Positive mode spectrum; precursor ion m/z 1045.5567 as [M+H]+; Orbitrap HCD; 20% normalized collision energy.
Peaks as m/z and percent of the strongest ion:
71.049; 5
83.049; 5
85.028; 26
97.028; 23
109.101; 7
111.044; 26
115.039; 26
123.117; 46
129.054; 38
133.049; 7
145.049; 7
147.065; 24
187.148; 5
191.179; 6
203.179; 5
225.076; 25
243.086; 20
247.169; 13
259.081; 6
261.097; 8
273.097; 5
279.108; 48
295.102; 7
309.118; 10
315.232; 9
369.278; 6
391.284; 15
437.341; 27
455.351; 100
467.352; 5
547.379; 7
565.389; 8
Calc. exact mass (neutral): 1044.5505. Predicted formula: C52H84O21. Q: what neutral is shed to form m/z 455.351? C22H38O18. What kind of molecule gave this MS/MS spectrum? Prenol lipids. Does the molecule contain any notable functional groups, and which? alcohol; glycoside; steroid-type tetracycle. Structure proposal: CC(C)=CC1CC(C)(O)C2C3CCC4C5(C)CCC(OC6OCC(O)C(OC7OC(CO)C(O)C(O)C7OC7OCC(O)C(O)C7O)C6OC6OC(C)C(O)C(O)C6O)C(C)(C)C5CCC4(C)C34COC2(C4)O1. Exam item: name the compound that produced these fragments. Jujuboside B. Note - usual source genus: Ziziphus.
